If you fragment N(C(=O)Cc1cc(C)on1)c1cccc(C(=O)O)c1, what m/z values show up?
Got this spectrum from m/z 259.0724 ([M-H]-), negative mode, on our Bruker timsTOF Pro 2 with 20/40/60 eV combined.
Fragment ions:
78.036 4 C5H4N-
81.023 5 C4H3NO-
92.049 8
95.024 4 C4H3N2O-
96.046 100 C5H6NO-
118.029 9 C7H4NO-
143.064 2
159.056 3
173.074 6 C10H9N2O-
200.060 4 C11H8N2O2-
215.085 4 C12H11N2O2-
259.072 28
